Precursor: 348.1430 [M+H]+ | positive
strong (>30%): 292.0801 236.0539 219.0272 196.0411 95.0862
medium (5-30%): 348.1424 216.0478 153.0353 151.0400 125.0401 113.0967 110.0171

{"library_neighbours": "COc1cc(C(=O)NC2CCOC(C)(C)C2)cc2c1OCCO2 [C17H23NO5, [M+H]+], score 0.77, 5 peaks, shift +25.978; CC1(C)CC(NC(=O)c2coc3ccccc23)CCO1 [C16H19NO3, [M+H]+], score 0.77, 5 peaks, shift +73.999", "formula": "C16H20F3NO4", "groups": "amide; methoxy; benzene ring; trifluoromethyl", "smiles": "CC1(C)CC(NC(=O)c2cc(OC)ccc2OC(F)(F)F)CCO1", "instrument": "Bruker timsTOF Pro 2", "collision_energy": "stepped 20/40/60 eV"}
